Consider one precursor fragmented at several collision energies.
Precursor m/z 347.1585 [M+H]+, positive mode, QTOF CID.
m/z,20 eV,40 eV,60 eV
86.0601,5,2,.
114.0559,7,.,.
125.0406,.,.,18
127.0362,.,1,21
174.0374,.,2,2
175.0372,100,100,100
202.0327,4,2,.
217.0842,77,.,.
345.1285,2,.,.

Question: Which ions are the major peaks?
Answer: 217.0842 C11H12F3O+; 175.0372 C8H6F3O+
Question: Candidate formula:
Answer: C16H21F3N2O3
Question: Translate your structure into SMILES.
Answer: CC(=O)NC(C)C(=O)NCc1ccc(OC(C)C)cc1C(F)(F)F
